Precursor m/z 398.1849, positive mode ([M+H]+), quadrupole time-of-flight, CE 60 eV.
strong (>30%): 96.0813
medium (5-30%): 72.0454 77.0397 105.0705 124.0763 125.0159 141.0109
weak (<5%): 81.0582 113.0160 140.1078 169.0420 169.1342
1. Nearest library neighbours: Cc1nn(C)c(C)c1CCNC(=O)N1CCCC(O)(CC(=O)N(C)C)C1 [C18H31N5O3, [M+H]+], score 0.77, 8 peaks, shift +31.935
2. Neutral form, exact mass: 397.1768
3. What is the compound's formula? C19H28ClN3O4
4. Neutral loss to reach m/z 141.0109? C12H23N3O3
5. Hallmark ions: 125.0159 = chlorobenzyl, 77.0397 = phenyl
6. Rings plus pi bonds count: 7
7. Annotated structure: CCOc1cc(Cl)ccc1CNC(=O)N1CCCC(O)(CC(=O)N(C)C)C1
